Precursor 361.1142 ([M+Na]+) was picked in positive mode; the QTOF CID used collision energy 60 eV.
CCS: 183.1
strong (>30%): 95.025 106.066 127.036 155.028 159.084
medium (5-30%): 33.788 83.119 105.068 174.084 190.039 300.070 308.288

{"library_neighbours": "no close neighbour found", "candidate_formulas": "C17H17F3N2O2 (+2.3 ppm), C11H19F5N2O4 (-4.5 ppm), C13H24FN2O3PS (+6.1 ppm), C10H22F4N4S2 (+8.2 ppm); 71 CHNOPSFCl formulas within 10 ppm", "formula": "C17H17F3N2O2", "fragments": "190.039 C12H7NaO+; 174.084 C12H11F+; 127.036 C7H5F2+", "rdbe": "9", "groups": "amide, benzene ring, trifluoromethyl", "name": "3-methyl-N-{2-[2-(trifluoromethyl)phenyl]cyclopentyl}-1,2-oxazole-5-carboxamide", "smiles": "Cc1cc(C(=O)NC2CCCC2c2ccccc2C(F)(F)F)on1"}
